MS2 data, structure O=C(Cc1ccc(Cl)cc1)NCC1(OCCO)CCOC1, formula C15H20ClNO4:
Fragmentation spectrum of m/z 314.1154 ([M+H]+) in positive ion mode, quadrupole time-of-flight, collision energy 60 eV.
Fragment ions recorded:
High (> 30 %)	83.0501 [C5H7O+] / 125.0159 [C7H6Cl+]
Mid (5–30 %)	82.0660 [C5H8N+] / 89.0391 [C7H5+] / 99.0005
Low (≤ 5 %)	67.0422 [C4H5N+] / 70.0669 [C4H8N+]
CCS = 171.5
